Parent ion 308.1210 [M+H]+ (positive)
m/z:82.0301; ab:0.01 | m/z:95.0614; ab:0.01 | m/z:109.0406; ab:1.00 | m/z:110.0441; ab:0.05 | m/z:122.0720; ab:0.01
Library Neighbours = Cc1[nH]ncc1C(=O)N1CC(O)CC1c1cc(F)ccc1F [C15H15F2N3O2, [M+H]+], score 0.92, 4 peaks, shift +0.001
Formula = C15H15F2N3O2
Smiles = Cn1cc(C(=O)N2CC(O)CC2c2cc(F)ccc2F)cn1
Name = 5-(2,5-difluorophenyl)-1-(1-methyl-1H-pyrazole-4-carbonyl)pyrrolidin-3-ol
Instrument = Bruker timsTOF Pro 2
Collision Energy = 40 eV
Ccs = 167.2
